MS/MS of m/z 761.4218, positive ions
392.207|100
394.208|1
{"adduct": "[2M+Na]+", "formula": "C20H27N5O2", "fragments": "392.207 C20H27N5NaO2+", "instrument": "Bruker timsTOF Pro 2", "collision_energy": "40 eV", "ccs": "273.8"}
